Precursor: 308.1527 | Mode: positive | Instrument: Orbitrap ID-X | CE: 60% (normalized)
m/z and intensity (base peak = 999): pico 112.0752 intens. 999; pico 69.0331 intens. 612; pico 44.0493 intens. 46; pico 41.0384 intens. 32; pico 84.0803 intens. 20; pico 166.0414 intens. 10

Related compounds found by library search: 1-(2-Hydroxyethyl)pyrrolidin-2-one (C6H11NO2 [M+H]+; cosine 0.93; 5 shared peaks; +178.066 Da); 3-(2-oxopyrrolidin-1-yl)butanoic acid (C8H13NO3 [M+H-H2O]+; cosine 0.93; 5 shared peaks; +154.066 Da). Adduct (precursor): [M+H]+. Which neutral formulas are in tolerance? C9H21F4N5S (+0.1 ppm), C16H22ClN3O (+0.9 ppm), C14H27ClNO2P (-4.5 ppm); 12 CHNOPSFCl formulas within 5 ppm. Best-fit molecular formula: C16H22ClN3O. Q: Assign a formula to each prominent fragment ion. 112.0752 C6H10NO+; 69.0331 C4H5O+; 44.0493 C2H6N+; 41.0384 C3H5+. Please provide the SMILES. O=C(NCCN1CCN(c2ccc(Cl)cc2)CC1)C1CC1.
